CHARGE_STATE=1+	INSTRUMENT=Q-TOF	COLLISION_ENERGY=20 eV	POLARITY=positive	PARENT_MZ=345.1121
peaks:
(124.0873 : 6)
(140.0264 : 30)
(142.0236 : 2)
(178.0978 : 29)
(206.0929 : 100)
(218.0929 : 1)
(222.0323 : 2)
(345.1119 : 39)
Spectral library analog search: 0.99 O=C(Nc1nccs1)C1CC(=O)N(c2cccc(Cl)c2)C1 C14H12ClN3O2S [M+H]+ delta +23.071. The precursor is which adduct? [M+H]+. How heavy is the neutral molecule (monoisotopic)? 344.1040. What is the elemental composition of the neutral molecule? C17H17ClN4O2. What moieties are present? amide, lactam, benzene ring, pyrazole, aryl chloride. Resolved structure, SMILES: O=C1CC(C(=O)N2CCCc3n[nH]cc32)CN1c1ccccc1Cl. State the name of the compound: 1-(2-chlorophenyl)-4-{2H,4H,5H,6H,7H-pyrazolo[4,3-b]pyridine-4-carbonyl}pyrrolidin-2-one.
